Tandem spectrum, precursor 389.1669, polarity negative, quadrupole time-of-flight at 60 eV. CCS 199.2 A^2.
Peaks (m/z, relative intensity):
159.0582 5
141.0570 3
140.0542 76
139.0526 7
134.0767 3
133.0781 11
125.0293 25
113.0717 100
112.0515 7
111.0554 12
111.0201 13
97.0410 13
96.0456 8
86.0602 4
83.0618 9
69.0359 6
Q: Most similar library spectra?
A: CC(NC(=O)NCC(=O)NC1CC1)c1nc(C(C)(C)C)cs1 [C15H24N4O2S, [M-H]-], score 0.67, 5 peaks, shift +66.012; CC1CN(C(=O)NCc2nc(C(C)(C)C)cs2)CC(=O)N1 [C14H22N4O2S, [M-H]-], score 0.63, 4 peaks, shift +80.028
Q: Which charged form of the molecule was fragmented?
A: [M+HCOO]-
Q: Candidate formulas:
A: C15H25FN4O2S (+1.4 ppm), C20H22F2N2O (-3.8 ppm), C10H28N6O3S2 (+6.6 ppm), C10H23F3N8S (-9.2 ppm); 50 CHNOPSFCl formulas within 10 ppm
Q: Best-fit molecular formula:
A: C15H25FN4O2S
Q: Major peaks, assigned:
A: 140.0542 C7H10NS-; 113.0717 C5H9N2O-; 111.0554 C5H7N2O-; 111.0201 C4H3N2O2-; 97.0410 C4H5N2O-
Q: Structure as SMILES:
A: CC(NC(=O)NC(C)c1nc(C(C)(C)C)cs1)C(=O)NCCF
